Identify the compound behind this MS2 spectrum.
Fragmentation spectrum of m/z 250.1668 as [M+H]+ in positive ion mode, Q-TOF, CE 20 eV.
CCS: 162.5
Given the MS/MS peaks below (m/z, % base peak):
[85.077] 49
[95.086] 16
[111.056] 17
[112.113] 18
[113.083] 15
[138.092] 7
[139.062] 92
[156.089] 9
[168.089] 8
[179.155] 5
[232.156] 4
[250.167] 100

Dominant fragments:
139.062 C5H7N4O+; 112.113 C7H14N+; 111.056 C5H7N2O+; 95.086 C7H11+; 85.077 C4H9N2+
Anyone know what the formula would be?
C12H19N5O
What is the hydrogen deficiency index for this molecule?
6
Suggested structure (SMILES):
C1=CCC(CNC(=O)Nc2nnn(C)c2C)CC1
Library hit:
1-[(cyclohex-3-en-1-yl)methyl]-3-(1,5-dimethyl-1H-1,2,3-triazol-4-yl)urea
